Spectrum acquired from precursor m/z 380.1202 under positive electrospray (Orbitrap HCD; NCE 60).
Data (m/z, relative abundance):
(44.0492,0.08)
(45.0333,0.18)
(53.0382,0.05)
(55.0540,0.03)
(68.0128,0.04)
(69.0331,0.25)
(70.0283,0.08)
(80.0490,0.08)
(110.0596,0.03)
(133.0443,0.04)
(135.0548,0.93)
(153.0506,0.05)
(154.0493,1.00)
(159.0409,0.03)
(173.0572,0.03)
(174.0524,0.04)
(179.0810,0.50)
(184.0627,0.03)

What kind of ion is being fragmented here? [M+H]+. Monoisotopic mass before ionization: 379.1144. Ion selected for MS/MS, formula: C18H17F3N3O3+. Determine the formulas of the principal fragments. 179.0810 C9H11N2O2+; 135.0548 C7H7N2O+; 80.0490 C5H6N+; 70.0283 C3H4NO+; 69.0331 C4H5O+. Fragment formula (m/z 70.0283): C3H4NO+. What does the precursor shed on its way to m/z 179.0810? C9H6F3NO. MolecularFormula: C18H16F3N3O3. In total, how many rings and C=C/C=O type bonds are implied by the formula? 11. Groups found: amide, lactam, benzene ring, piperazine, trifluoromethyl. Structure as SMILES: O=C1NCCN(C(=O)c2cc(C3CC3)on2)C1c1ccc(C(F)(F)F)cc1.
